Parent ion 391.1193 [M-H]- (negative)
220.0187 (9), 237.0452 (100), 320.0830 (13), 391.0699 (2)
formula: C16H20N6O4S
fragments: 320.0830 C13H14N5O3S-, 237.0452 C9H9N4O2S-, 220.0187 C9H6N3O2S-
smiles: N(C(=O)NC(=O)C(C)Sc1nnc(-c2ccco2)n1CCC(N)=O)C1CC1
instrument: Orbitrap ID-X
collision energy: NCE 15
